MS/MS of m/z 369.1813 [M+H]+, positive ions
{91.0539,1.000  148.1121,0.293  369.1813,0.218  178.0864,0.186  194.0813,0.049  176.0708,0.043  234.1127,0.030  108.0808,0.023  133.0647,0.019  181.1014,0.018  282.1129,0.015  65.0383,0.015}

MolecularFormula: C21H24N2O4. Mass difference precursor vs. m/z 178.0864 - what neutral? C11H13NO2. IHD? 11. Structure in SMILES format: CC1(C)OC(C(=O)NCc2ccccc2)C(C(=O)NCc2ccccc2)O1. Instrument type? Orbitrap ID-X. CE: merged NCE 20/30/60.
